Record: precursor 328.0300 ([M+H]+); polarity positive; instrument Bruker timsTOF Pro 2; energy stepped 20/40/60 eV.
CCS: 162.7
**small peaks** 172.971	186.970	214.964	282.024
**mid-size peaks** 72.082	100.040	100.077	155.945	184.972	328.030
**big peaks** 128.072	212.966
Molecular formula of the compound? C12H14BrN3O3. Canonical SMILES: CN(CC(=O)Nc1ccc(Br)cn1)C1CCOC1=O.
